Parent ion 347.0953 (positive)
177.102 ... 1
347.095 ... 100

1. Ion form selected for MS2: [M+H]+
2. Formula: C18H16ClFN2O2
3. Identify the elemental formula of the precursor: C18H17ClFN2O2+
4. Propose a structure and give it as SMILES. C1(=O)CCc2cc(NC(=O)Cc3c(F)cccc3Cl)ccc2N1C
5. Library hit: 2-(2-CHLORO-6-FLUOROPHENYL)-N-(1-METHYL-2-OXO-1,2,3,4-TETRAHYDROQUINOLIN-6-YL)ACETAMIDE
6. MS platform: Orbitrap ID-X
7. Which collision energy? NCE 20
